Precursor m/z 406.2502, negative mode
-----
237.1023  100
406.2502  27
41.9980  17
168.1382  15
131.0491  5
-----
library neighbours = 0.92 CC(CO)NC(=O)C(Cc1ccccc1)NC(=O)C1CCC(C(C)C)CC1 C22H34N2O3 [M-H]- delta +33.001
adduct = [M-H]-
candidate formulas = C16H35FN7O2P (+0.2 ppm), C17H35ClFN7O (-0.2 ppm), C25H33N3O2 (+0.5 ppm), C15H31F2N9O2 (+1.5 ppm); 18 CHNOPSFCl formulas within 5 ppm
formula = C25H33N3O2
class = Carboxylic acids and derivatives
smiles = CC(C)C1CCC(C(=O)NC(Cc2ccccc2)C(=O)NCc2cccnc2)CC1
instrument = Orbitrap ID-X
collision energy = merged NCE 20/30/60
